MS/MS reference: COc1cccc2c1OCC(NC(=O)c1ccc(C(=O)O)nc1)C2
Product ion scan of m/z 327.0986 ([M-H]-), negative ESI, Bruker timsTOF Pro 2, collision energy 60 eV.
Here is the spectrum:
ion at 162.056, 0.30 = C9H8NO2-
ion at 147.056, 0.15 = C8H7N2O-
ion at 146.037, 0.08 = C9H6O2-
ion at 144.045, 0.16 = C9H6NO-
ion at 134.037, 1.00 = C8H6O2-
ion at 133.039, 0.04 = C7H5N2O-
ion at 133.029, 0.15 = C8H5O2-
ion at 128.070, 0.04
ion at 122.037, 0.14 = C7H6O2-
ion at 121.038, 0.07
ion at 121.030, 0.07 = C7H5O2-
ion at 117.048, 0.03
ion at 108.022, 0.37 = C6H4O2-
ion at 107.051, 0.04 = C7H7O-
ion at 103.029, 0.05 = C6H3N2-
ion at 78.035, 0.64 = C5H4N-
